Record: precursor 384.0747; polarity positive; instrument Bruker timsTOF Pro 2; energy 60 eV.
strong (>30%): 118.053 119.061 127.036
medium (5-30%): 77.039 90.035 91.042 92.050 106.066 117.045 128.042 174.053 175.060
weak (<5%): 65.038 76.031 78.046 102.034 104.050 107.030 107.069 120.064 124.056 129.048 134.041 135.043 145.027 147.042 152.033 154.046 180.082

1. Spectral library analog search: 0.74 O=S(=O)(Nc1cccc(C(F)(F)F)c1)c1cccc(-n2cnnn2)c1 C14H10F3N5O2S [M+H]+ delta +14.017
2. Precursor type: [M+H]+
3. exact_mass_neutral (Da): 383.0664
4. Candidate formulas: C16H17NO8S (-0.2 ppm), C15H12F3N5O2S (+2.7 ppm), C15H21ClF2NO2PS (-3.4 ppm), C19H17Cl2F2NO (+5.0 ppm), C19H14ClF4NO (-6.7 ppm); 167 CHNOPSFCl formulas within 10 ppm
5. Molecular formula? C15H12F3N5O2S
6. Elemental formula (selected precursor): C15H13F3N5O2S+
7. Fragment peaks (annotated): 174.053 C8H7F3N+, 147.042 C7H6F3+, 127.036 C7H5F2+, 106.066 C7H8N+, 77.039 C6H5+
8. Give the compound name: N-[4-methyl-3-(trifluoromethyl)phenyl]-3-(1H-1,2,3,4-tetrazol-1-yl)benzene-1-sulfonamide
9. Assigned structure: c1cc(-n2cnnn2)cc(S(=O)(=O)Nc2ccc(C)c(C(F)(F)F)c2)c1
